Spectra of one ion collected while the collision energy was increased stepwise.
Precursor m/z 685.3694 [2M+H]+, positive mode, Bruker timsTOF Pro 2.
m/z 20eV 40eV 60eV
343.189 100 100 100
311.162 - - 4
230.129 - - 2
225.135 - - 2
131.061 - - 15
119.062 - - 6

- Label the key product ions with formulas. 343.189 C17H23N6O2+, 131.061 C8H7N2+
- Elemental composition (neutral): C17H22N6O2
- In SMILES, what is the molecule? CCn1c(C2CC(OC)CN2Cc2cccc3nccn23)n[nH]c1=O
